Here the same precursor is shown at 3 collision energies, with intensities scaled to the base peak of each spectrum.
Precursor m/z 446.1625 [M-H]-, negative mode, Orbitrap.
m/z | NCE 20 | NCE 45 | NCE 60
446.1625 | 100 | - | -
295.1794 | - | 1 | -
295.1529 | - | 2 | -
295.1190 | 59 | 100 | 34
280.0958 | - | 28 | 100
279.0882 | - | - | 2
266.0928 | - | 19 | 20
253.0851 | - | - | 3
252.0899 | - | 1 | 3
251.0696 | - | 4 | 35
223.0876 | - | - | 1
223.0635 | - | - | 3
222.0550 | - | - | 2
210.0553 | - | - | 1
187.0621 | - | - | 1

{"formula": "C24H22FN5O3", "smiles": "COc1ccc(-c2cc3nc4c(c(=O)n3[nH]2)CN(C(=O)NCc2cccc(F)c2)CC4)cc1"}
